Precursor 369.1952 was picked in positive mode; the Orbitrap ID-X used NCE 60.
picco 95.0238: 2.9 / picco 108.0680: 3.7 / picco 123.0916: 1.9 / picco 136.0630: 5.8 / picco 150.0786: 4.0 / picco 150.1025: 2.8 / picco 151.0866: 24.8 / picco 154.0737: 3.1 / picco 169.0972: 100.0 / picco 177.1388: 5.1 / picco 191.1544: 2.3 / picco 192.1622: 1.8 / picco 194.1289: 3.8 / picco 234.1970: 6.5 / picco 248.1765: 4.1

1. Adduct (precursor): [M+H]+
2. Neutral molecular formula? C17H28N4O3S
3. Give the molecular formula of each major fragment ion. 248.1765 C14H22N3O+, 234.1970 C14H24N3+, 194.1289 C10H16N3O+, 151.0866 C8H11N2O+, 150.0786 C8H10N2O+, 136.0630 C7H8N2O+, 108.0680 C6H8N2+
4. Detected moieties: amide; morpholine; imidazole
5. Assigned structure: CN=S1(=O)CCC2(CC1)CN(C(=O)c1nc[nH]c1C(C)(C)C)CCO2
